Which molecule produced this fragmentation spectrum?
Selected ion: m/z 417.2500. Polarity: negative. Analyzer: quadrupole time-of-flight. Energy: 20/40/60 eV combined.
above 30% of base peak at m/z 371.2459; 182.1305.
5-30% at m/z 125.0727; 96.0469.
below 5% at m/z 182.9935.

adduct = [M+HCOO]-
formula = C21H32N4O2
smiles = CC(C)(C)c1ccc(CNC(=O)N2CCN(CC(=O)NC3CC3)CC2)cc1
